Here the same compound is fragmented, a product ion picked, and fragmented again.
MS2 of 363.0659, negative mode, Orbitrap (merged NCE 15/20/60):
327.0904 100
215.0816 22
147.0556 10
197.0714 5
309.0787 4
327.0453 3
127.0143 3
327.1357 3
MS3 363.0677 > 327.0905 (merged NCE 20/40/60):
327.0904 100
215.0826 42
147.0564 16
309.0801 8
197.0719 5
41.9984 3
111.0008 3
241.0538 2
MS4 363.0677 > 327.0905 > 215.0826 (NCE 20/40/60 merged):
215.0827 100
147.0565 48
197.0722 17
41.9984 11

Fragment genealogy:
C18H17Cl2N2O2- -(ClH)-> C18H16ClN2O2- -(C6H5Cl)-> C12H11N2O2-
adduct	[M+Cl]-
formula	C18H17ClN2O2
smiles	Clc1cccc(C(=O)Nc2cccc(NC(=O)C3CC3)c2C)c1
